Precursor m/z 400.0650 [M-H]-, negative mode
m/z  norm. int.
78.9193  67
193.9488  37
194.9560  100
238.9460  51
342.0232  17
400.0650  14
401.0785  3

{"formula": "C19H20BrN3O2", "fragments": "342.0232 C16H13BrN3O-, 194.9560 C7H4BrN2-, 193.9488 C7H3BrN2-, 78.9193 Br-", "diagnostic_ions": "78.9193 = bromide", "smiles": "CC(C)(O)CN(Cc1ccccc1)C(=O)c1cc(Br)cc2[nH]cnc12", "instrument": "Bruker timsTOF Pro 2", "collision_energy": "40 eV", "ccs": "185.7"}
